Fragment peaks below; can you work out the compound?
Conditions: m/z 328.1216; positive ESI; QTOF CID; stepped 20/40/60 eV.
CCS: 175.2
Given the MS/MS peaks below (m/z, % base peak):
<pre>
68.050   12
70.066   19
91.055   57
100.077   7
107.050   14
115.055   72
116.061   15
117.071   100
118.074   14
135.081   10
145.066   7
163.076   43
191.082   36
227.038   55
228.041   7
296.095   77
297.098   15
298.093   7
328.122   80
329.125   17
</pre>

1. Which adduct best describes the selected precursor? [M+H]+
2. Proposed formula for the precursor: C15H22NO5S+
3. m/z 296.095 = C14H18NO4S+
4. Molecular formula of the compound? C15H21NO5S
5. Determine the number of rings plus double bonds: 6
6. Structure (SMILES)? COC1CCN(S(=O)(=O)c2ccc(C(C)(C)C(=O)O)cc2)C1
